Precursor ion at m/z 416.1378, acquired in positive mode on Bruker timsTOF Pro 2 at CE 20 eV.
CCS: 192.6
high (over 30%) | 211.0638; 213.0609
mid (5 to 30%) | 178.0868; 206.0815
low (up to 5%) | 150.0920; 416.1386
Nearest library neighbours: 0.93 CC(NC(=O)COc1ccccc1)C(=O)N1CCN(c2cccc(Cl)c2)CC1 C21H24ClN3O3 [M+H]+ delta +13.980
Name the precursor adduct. [M+H]+
Which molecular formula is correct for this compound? C21H22ClN3O4
Q: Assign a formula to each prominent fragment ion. 211.0638 C10H12ClN2O+; 206.0815 C11H12NO3+; 178.0868 C10H12NO2+
Report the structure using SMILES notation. CC(NC(=O)COc1ccccc1)C(=O)Nc1ccc(N2CCCC2=O)c(Cl)c1
